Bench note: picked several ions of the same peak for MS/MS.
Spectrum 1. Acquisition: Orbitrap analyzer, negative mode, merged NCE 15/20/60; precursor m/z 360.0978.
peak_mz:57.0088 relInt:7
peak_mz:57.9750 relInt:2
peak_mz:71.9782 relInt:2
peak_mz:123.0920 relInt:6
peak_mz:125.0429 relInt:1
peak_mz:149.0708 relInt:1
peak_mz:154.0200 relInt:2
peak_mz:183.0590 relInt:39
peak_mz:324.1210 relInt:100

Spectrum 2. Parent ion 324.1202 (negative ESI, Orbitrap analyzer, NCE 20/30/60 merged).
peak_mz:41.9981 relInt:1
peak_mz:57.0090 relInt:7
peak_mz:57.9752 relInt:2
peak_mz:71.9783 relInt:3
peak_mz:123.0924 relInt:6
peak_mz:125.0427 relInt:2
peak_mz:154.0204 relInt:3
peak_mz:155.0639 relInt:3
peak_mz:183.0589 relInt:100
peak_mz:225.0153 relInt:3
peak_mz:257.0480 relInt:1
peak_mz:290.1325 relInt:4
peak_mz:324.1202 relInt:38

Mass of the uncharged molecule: 325.1284 from 360.0978 as [M+Cl]-; 325.1275 from 324.1202 as [M-H]-.
formula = C15H23N3OS2
fragments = from the [M-H]- precursor, 225.0153 C9H9N2OS2-, 183.0589 C8H11N2OS-, 155.0639 C7H11N2S-, 57.0090 CHN2O-
smiles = C1CCCC(NC(=S)NNC(=O)c2csc(C)c2CC)C1
